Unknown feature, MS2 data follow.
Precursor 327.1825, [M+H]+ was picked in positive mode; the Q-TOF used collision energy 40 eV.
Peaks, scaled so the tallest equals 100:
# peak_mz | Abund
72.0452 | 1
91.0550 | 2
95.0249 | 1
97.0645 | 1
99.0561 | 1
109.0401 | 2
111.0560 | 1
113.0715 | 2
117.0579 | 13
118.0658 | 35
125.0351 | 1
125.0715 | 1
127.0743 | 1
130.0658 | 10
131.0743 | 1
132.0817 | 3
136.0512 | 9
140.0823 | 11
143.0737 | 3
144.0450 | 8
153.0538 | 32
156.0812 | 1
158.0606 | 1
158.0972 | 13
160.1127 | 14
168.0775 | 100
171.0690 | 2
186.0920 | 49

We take [M+H]+, so the intact neutral weighs 327.1825 - 1.0073 = 326.1752 Da.
For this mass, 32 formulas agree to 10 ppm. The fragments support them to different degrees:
C15H23FN4O3 -0.6 ppm, 81%
C18H22N4O2 +2.9 ppm, 98%
C15H26N4O2S -7.4 ppm, 80%
Chosen: C18H22N4O2. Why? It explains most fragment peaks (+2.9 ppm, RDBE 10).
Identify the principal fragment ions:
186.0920 C12H12NO+, loss of C6H11N3O
168.0775 C7H10N3O2+, loss of C11H13N
160.1127 C11H14N+, loss of C7H9N3O2
158.0972 C11H12N+, loss of C7H11N3O2
153.0538 C6H7N3O2+, loss of C12H16N
140.0823 C6H10N3O+, loss of C12H13NO
130.0658 C9H8N+, loss of C9H15N3O2
118.0658 C8H8N+, loss of C10H15N3O2
117.0579 C8H7N+, loss of C10H16N3O2
Substructures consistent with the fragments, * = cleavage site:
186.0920 *C(=O)c1cc2ccccc2n1CCC
168.0775 *C(=O)Nc1c(C)nn(C)c1OC
160.1127 *c1cc2ccccc2n1CCC
158.0972 *c1cc2ccccc2n1CCC
Best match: c1(C)nn(C)c(OC)c1NC(=O)c1cc2ccccc2n1CCC [C18H22N4O2]
